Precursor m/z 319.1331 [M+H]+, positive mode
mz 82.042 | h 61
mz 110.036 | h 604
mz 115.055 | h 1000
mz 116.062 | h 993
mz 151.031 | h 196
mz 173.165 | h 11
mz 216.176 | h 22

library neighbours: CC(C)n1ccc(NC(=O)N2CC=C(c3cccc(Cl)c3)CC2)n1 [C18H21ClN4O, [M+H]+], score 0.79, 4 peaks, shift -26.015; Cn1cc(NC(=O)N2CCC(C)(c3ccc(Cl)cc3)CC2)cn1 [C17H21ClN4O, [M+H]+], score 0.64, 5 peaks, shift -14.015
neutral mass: 318.1247
candidate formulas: C13H20ClFN4O2 (-0.2 ppm), C16H19ClN4O (+3.4 ppm), C15H20F2O5 (-6.5 ppm); 54 CHNOPSFCl formulas within 10 ppm
formula: C16H19ClN4O
fragments: 151.031 C9H8Cl+; 116.062 C9H8+; 115.055 C9H7+; 110.036 C4H4N3O+; 82.042 C3H4N3+
smiles: CC(C)n1ccc(NC(=O)NC2CCc3c(Cl)cccc32)n1
name: 1-(4-chloro-2,3-dihydro-1H-inden-1-yl)-3-[1-(propan-2-yl)-1H-pyrazol-3-yl]urea
instrument: Bruker timsTOF Pro 2
collision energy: 60 eV
ccs: 259.9
